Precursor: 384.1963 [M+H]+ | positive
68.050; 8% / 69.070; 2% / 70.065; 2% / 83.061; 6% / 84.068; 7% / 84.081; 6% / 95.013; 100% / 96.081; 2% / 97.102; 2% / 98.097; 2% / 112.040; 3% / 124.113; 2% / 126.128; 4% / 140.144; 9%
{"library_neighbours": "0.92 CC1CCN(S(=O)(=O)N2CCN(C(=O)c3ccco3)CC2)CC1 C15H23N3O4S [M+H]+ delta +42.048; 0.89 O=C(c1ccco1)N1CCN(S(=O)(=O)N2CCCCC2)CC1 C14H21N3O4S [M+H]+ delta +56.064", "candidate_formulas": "C18H29N3O4S (+3.0 ppm), C19H22FN7O (+5.3 ppm), C15H27F2N3O6 (+5.8 ppm), C16H28F3N3O2S (+9.4 ppm); 63 CHNOPSFCl formulas within 10 ppm", "formula": "C18H29N3O4S", "precursor_ion": "C18H30N3O4S+", "fragments": "140.144 C9H18N+; 126.128 C8H16N+; 95.013 C5H3O2+; 84.081 C5H10N+; 84.068 C4H8N2+; 83.061 C4H7N2+; 68.050 C4H6N+", "diagnostic_ions": "84.081 = tetrahydropyridinium (piperidine type)", "rdbe": "6", "smiles": "CC(C)(C)C1CCN(S(=O)(=O)N2CCN(C(=O)c3ccco3)CC2)CC1", "name": "1-[(4-tert-butylpiperidin-1-yl)sulfonyl]-4-(furan-2-carbonyl)piperazine", "instrument": "Bruker timsTOF Pro 2", "collision_energy": "60 eV", "ccs": "193.4"}
